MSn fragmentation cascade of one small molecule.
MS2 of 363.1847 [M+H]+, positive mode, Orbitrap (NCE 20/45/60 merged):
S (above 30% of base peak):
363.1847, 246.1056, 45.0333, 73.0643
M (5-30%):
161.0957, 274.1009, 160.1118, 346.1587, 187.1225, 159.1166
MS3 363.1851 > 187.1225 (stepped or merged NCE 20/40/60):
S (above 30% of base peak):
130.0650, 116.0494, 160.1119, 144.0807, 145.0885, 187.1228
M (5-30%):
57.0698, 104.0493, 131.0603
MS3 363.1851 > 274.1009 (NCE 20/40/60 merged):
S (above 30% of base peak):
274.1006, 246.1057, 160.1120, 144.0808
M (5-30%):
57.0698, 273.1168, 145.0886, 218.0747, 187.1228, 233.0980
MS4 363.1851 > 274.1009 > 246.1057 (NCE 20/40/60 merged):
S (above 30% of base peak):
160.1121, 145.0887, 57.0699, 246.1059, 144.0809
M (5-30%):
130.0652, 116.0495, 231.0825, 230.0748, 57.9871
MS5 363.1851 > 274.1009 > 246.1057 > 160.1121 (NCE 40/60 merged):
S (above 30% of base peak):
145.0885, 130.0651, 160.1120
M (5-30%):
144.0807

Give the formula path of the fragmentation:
C18H27N4O2S+ -(C4H11NO)-> C14H16N3OS+ -(CO)-> C13H16N3S+
Formula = C18H26N4O2S
Smiles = COCCCn1c(SCC(N)=O)nnc1-c1ccc(C(C)(C)C)cc1
